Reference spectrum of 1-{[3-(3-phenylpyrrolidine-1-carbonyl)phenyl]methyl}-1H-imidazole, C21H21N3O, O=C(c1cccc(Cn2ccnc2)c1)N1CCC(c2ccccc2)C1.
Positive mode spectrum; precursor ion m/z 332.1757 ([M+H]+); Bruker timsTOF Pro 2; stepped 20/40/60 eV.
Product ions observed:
Large: 91.0550 [C7H7+] / 119.0500 [C8H7O+] / 332.1764 [C21H22N3O+]. Medium: 185.0718 [C11H9N2O+] / 264.1391 [C18H18NO+].
